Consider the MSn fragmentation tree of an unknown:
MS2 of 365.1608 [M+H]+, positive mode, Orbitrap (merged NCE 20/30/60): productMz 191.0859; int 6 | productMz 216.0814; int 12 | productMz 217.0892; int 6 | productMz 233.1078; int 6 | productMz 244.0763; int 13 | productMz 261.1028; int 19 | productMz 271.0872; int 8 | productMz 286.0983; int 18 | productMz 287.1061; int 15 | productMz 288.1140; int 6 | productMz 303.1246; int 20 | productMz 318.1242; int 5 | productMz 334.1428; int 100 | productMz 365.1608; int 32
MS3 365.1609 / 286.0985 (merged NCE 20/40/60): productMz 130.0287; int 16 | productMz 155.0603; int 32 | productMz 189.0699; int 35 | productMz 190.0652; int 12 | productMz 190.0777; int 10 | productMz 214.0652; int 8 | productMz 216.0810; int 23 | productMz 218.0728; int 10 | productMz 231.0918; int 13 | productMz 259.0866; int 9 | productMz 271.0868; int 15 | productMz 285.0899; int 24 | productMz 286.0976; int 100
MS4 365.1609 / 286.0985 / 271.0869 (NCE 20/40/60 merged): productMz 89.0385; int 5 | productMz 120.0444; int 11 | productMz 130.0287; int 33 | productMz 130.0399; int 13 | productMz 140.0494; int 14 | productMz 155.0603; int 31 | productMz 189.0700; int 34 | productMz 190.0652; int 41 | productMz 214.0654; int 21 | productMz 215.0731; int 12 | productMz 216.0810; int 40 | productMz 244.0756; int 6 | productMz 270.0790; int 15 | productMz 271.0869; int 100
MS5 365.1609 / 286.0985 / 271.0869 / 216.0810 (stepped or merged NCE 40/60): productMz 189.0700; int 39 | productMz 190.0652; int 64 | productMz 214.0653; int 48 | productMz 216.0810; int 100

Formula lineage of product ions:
C20H21N4O3+, minus C2H9NO2 gives C18H12N3O+, minus HN gives C18H11N2O+, minus C2HNO gives C16H10N+
{"formula": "C20H20N4O3", "class": "Organoheterocyclic compounds > Furans > Diphenylfurans", "smiles": "CON=C(N)c1ccc(-c2ccc(-c3ccc(C(N)=NOC)cc3)o2)cc1"}
